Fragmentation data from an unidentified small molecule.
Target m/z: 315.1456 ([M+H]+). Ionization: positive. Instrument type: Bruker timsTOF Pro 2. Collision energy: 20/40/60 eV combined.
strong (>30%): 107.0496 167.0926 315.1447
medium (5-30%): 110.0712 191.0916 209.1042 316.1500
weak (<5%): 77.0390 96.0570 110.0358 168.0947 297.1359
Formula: C16H18N4O3. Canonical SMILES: CN1CCn2nc(NC(=O)CCc3ccc(O)cc3)cc2C1=O.
